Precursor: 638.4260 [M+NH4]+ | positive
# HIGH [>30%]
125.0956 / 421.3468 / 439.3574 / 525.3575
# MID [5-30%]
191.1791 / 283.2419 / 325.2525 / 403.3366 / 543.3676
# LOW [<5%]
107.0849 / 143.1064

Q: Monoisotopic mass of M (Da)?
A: 620.3924
Q: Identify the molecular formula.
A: C35H56O9
Q: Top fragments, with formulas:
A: 543.3676 C33H51O6+, 525.3575 C33H49O5+, 439.3574 C30H47O2+, 421.3468 C30H45O+, 325.2525 C23H33O+, 283.2419 C21H31+, 191.1791 C14H23+, 125.0956 C8H13O+
Q: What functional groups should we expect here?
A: carboxylic acid, ester, alcohol, steroid-type tetracycle
Q: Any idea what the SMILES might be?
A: C=C(C)C(O)CCC(C)(O)C1(O)CCC2(C)C1C(OC(C)=O)CC1C3(C)CCC(OC(=O)CC(=O)O)C(C)(C)C3CCC12C
Q: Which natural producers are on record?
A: Betula pendula
Q: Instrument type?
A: Orbitrap ID-X
Q: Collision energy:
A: NCE 15
